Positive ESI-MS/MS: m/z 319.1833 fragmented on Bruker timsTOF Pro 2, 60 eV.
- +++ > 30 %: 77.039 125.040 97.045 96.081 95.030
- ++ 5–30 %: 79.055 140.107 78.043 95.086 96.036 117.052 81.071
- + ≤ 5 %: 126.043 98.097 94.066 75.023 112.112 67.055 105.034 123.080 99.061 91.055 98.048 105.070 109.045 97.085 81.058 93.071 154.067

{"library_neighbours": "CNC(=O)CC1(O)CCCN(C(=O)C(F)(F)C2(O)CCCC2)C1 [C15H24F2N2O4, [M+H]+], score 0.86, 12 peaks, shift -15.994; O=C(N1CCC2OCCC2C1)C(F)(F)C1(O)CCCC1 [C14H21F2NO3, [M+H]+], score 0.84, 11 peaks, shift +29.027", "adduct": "[M+H]+", "neutral_mass": "318.1755", "formula": "C15H24F2N2O3", "fragments": "140.107 C8H14NO+, 125.040 C7H6FO+, 97.045 C6H6F+, 96.081 C6H10N+, 95.086 C7H11+, 95.030 C6H4F+, 79.055 C6H7+, 77.039 C6H5+", "smiles": "NC(=O)CC1CCCN(C(=O)C(F)(F)C2(O)CCCC2)CC1"}
